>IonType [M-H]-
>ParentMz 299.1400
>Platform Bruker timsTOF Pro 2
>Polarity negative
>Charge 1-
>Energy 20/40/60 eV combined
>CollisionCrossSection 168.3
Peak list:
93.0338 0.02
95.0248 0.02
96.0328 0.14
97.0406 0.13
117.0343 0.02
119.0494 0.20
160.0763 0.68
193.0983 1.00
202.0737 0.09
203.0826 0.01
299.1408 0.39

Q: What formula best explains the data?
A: C17H20N2O3
Q: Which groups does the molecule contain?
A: alcohol; urea; benzene ring; furan
Q: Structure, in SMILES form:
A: CC(NC(=O)NC1C=CC(CO)C1)c1cc2ccccc2o1
Q: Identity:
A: 1-[(1S)-1-(1-benzofuran-2-yl)ethyl]-3-[(1S,4R)-4-(hydroxymethyl)cyclopent-2-en-1-yl]urea
